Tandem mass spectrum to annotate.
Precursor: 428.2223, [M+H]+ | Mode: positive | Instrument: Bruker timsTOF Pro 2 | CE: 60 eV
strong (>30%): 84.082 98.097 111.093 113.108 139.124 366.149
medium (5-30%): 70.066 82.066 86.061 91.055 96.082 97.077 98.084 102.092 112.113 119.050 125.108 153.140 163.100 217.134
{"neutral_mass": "427.2141", "precursor_ion": "C20H34N3O5S+", "fragments": "366.149 C17H24N3O4S+; 217.134 C13H17N2O+; 139.124 C8H15N2+; 125.108 C7H13N2+; 113.108 C6H13N2+; 111.093 C6H11N2+; 98.097 C6H12N+; 84.082 C5H10N+", "formula": "C20H33N3O5S", "rdbe": "6", "groups": "alcohol, tertiary amine, sulfonamide, benzene ring, piperazine, morpholine", "smiles": "CC(O)CN1CCN(CCOc2ccc(S(=O)(=O)N3CCOCC3)cc2)C(C)C1"}
